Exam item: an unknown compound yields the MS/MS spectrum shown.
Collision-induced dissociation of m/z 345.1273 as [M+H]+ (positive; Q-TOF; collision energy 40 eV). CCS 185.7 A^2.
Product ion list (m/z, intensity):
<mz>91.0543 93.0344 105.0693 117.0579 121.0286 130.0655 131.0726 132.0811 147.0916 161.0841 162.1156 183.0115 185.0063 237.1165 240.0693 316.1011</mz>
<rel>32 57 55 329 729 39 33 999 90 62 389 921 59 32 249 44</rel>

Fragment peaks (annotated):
240.0693 C11H14NO3S+, 183.0115 C8H7O3S+, 162.1156 C10H14N2+, 161.0841 C10H11NO+, 147.0916 C9H11N2+, 132.0811 C9H10N+, 117.0579 C8H7N+, 105.0693 C8H9+
Top-ranked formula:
C18H20N2O3S
Q: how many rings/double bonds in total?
10
functional_groups:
amide; tertiary amine; benzene ring
Structure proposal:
CN1CCN(C(=O)c2ccc(S(C)(=O)=O)cc2)c2ccccc2C1
